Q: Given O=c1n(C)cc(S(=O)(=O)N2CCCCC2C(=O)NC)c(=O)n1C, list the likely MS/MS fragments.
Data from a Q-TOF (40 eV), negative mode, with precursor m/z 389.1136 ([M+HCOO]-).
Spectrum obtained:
229.065 26
203.013 24 C6H7N2O4S-
167.119 3
165.104 4
148.007 28 C4H6NO3S-
141.104 25 C7H13N2O-
141.067 4 C6H9N2O2-
139.051 100 C6H7N2O2-
84.045 10 C4H6NO-
82.030 71 C4H4NO-
Collision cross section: 178.6
